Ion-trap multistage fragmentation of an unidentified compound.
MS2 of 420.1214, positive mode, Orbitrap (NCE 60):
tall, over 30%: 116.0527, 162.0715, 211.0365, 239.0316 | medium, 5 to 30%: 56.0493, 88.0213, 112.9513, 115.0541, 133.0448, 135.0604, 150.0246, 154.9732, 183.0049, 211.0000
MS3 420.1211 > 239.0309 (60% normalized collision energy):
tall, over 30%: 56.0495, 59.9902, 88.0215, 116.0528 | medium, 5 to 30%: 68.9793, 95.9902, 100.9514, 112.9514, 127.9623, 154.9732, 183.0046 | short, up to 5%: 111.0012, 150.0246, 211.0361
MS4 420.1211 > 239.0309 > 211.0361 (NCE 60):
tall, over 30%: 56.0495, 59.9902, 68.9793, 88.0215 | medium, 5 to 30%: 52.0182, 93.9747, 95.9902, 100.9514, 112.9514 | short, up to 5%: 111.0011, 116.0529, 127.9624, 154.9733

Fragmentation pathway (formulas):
C20H23FN3O2S2+ -(C10H12FNO)-> C10H11N2OS2+ -(CO)-> C9H11N2S2+
Question: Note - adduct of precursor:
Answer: [M+H]+
Question: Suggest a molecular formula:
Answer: C20H22FN3O2S2
Question: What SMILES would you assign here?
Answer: CCN(CC)c1nc2sc(C(=O)N3CCC(O)(c4ccc(F)cc4)C3)cc2s1
